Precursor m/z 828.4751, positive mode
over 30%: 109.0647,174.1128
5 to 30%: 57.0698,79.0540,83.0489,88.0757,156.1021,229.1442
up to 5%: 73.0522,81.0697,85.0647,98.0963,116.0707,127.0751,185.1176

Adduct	[M+H]+
Neutral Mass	827.4667
Formula	C42H69NO15
Fragments	229.1442 C12H21O4+, 174.1128 C8H16NO3+, 109.0647 C7H9O+, 83.0489 C5H7O+, 57.0698 C4H9+
Smiles	COC1C(OC(C)=O)CC(=O)OC(C)CC=CC=CC(O)C(C)CC(CC=O)C1OC1OC(C)C(OC2CC(C)(O)C(OC(=O)CC(C)C)C(C)O2)C(N(C)C)C1O
Name	josamycin
Instrument	Orbitrap ID-X
Collision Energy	NCE 20/30/60 merged
